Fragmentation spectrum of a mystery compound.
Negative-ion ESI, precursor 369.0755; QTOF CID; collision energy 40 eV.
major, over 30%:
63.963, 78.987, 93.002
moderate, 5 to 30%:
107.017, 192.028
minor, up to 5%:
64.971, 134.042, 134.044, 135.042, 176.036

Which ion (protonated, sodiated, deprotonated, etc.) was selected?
[M-H]-
Molecular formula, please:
C16H19FN2O3S2
Annotation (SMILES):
CCS(=O)(=O)CC(C)NC(=O)c1cnc(Cc2ccc(F)cc2)s1
